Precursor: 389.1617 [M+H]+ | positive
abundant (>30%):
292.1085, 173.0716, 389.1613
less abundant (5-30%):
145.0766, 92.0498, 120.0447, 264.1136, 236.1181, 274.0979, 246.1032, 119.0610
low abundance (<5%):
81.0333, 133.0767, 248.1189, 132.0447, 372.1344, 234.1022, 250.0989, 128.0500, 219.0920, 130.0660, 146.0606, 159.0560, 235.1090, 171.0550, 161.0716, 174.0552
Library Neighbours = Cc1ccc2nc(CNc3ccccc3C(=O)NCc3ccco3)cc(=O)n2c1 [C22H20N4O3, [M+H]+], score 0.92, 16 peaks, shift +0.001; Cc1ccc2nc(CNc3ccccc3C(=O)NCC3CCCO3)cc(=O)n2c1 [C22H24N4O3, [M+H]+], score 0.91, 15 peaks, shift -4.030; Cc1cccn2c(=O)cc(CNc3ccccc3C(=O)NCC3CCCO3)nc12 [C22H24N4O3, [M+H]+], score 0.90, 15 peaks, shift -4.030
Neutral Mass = 388.1535
Formula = C22H20N4O3
Smiles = Cc1cccn2c(=O)cc(CNc3ccccc3C(=O)NCc3ccco3)nc12
Instrument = Bruker timsTOF Pro 2
Collision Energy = 20/40/60 eV combined
Ccs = 188.8
